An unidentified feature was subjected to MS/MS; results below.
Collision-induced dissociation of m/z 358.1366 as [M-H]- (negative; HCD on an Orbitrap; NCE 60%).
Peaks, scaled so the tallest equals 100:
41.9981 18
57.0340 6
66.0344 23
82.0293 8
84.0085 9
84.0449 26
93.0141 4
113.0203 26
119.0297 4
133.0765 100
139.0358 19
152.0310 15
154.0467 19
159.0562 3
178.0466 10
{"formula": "C19H19F2N3O2", "smiles": "O=C(Nc1ccc2c(n1)CCC2)N1CC(O)CC1c1ccc(F)c(F)c1"}
